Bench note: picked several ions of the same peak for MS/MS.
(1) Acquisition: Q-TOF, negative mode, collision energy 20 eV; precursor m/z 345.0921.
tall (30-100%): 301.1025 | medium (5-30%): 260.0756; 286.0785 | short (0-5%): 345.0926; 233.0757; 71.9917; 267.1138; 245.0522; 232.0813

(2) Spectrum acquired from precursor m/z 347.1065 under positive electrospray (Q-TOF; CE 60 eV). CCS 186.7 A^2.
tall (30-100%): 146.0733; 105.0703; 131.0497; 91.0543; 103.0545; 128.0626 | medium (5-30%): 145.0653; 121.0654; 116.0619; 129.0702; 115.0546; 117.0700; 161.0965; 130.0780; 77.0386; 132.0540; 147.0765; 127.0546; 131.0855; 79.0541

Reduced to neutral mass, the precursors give 346.0994 from 345.0921 as [M-H]-, 346.0992 from 347.1065 as [M+H]+.
Q: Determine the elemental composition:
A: C17H18N2O4S
Q: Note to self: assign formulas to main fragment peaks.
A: from the [M+H]+ precursor, 146.0733 C10H10O+; 131.0497 C9H7O+; 105.0703 C8H9+; 103.0545 C8H7+; 91.0543 C7H7+
Q: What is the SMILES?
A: COc1cc(C2(C(=O)NCc3nc(C(=O)O)cs3)CC2)ccc1C
Q: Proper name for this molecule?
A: 2-({[1-(3-methoxy-4-methylphenyl)cyclopropyl]formamido}methyl)-1,3-thiazole-4-carboxylic acid
